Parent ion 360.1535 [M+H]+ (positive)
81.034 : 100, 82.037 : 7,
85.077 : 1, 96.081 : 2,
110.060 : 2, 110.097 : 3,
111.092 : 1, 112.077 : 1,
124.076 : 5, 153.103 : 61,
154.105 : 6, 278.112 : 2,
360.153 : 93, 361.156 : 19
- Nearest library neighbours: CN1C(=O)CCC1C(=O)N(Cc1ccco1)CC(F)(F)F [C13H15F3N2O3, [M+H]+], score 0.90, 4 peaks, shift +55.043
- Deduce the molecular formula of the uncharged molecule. C16H20F3N3O3
- Annotated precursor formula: C16H21F3N3O3+
- Major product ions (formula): 153.103 C8H13N2O+, 124.076 C7H10NO+, 110.097 C7H12N+, 81.034 C5H5O+
- Annotation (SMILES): O=C1NCC2C1CCCN2CC(=O)N(Cc1ccco1)CC(F)(F)F
- Instrument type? Bruker timsTOF Pro 2
- Collision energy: stepped 20/40/60 eV
- Collision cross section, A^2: 178.6
